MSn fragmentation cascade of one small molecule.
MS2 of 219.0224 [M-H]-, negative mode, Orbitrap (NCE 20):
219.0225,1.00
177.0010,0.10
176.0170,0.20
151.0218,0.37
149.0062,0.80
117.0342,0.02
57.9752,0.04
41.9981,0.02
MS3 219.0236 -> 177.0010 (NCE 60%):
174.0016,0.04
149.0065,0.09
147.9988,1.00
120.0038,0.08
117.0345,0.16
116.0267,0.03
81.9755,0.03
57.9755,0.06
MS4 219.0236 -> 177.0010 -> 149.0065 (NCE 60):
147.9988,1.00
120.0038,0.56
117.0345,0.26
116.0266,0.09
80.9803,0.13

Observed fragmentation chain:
C10H7N2O2S- -(CH2N2)-> C9H5O2S- -(CO)-> C8H5OS-
So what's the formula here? C10H8N2O2S. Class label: Phenols / 1-hydroxy-2-unsubstituted benzenoids. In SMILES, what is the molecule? NC1=NC(=O)C(=Cc2ccc(O)cc2)S1.
